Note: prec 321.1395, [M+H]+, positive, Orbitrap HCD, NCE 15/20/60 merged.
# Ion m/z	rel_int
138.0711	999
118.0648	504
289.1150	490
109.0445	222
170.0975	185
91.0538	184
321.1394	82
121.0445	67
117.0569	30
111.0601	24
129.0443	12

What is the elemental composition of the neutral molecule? C17H18F2N2O2
Write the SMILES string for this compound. COC(CNC(=O)NCc1ccc(F)cc1)c1cccc(F)c1
